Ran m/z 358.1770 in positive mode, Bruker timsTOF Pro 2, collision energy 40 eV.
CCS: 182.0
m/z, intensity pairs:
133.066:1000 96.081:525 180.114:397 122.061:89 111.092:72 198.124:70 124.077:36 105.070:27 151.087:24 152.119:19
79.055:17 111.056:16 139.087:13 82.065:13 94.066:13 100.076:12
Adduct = [M+H]+
Precursor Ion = C19H24N3O4+
Formula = C19H23N3O4
Rdbe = 10
Smiles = Cc1noc(CC2(O)CCCN(C(=O)Cc3ccc4c(c3)CCO4)C2)n1
